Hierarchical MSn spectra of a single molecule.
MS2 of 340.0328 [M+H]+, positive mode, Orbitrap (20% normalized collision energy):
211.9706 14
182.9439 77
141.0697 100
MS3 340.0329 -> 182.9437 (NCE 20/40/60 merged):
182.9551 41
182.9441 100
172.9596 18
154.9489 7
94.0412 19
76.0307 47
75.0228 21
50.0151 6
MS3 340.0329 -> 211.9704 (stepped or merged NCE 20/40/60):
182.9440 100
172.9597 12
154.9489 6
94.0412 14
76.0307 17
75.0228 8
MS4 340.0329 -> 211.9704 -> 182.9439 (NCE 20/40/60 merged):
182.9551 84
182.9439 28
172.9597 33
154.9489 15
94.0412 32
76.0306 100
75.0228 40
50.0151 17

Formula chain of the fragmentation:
C18H15BrNO+ -(C11H11N)-> C7H4BrO+
C18H15BrNO+ -(C10H8)-> C8H7BrNO+ -(CH3N)-> C7H4BrO+
{"formula": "C18H14BrNO", "smiles": "O=C(NCc1cccc2ccccc12)c1ccccc1Br"}
